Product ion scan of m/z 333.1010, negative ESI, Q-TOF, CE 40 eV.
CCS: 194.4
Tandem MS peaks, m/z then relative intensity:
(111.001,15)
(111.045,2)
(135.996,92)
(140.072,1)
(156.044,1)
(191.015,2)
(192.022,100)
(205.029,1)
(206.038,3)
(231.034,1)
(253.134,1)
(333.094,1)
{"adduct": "[M-H]-", "neutral_mass": "334.1084", "precursor_ion": "C17H18ClN2O3-", "fragments": "206.038 C11H9ClNO-; 192.022 C10H7ClNO-; 111.001 C6H4Cl-", "formula": "C17H19ClN2O3", "rdbe": "9", "groups": "carboxylic acid; tertiary amine; benzene ring; piperidine; aryl chloride", "smiles": "Cc1nc(CN2CCCCC2C(=O)O)oc1-c1ccc(Cl)cc1", "name": "1-{[5-(4-chlorophenyl)-4-methyl-1,3-oxazol-2-yl]methyl}piperidine-2-carboxylic acid"}
